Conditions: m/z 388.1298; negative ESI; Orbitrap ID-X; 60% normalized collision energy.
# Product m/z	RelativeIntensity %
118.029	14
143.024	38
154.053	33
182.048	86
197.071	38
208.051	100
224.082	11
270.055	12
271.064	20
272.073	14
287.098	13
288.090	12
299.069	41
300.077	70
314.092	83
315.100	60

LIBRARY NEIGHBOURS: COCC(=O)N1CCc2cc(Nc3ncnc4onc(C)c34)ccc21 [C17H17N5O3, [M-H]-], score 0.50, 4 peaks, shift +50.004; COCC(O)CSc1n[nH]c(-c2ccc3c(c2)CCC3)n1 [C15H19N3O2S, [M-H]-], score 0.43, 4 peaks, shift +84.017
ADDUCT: [M-H]-
FORMULA: C22H19N3O4
FRAGMENTS: 314.092 C19H12N3O2-; 300.077 C18H10N3O2-; 224.082 C13H10N3O-; 208.051 C12H6N3O-
SMILES: CCOc1ccc(-c2[nH]nc3nc(-c4cccc(OC)c4)cc(C(=O)O)c23)cc1
